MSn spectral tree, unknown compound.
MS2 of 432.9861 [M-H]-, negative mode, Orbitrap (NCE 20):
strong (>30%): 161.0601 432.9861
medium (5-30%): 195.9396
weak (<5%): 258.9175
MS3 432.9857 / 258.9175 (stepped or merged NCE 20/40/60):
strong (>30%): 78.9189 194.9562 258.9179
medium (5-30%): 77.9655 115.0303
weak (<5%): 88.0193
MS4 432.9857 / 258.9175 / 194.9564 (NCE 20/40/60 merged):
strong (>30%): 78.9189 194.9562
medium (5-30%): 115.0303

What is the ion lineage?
C18H14BrN2O4S-, minus C11H10O2 gives C7H4BrN2O2S-
1. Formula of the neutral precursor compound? C18H15BrN2O4S
2. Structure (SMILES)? Cc1cc2c(cc1C)C(C(=O)NS(=O)(=O)c1cc(Br)cc(C#N)c1)CO2
